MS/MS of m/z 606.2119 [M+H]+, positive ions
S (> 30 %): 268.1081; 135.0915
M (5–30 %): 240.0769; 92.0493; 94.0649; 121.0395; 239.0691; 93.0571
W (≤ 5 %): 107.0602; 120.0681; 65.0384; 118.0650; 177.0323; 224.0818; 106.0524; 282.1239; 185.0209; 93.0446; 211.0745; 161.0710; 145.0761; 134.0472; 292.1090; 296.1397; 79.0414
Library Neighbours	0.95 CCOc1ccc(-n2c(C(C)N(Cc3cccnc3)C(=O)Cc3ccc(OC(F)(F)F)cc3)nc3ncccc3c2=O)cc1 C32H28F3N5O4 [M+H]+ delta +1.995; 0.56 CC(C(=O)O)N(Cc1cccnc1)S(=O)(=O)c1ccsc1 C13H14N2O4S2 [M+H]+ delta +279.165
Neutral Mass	605.2050
Formula	C32H27F4N5O3
Smiles	CCOc1ccc(-n2c(C(C)N(Cc3cccnc3)C(=O)Cc3ccc(F)c(C(F)(F)F)c3)nc3ncccc3c2=O)cc1
Instrument	Orbitrap ID-X
Collision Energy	NCE 60
